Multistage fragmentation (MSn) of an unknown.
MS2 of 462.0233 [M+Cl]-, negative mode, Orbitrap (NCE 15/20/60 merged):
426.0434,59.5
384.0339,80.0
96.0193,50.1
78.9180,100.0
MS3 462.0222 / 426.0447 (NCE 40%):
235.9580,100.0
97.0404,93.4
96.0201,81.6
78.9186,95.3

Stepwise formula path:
C20H18BrClN3O3-, minus ClH gives C20H17BrN3O3-
1. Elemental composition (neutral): C20H18BrN3O3
2. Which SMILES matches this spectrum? Cc1cc(NC(=O)C(Cc2ccccc2)NC(=O)c2cccc(Br)c2)no1
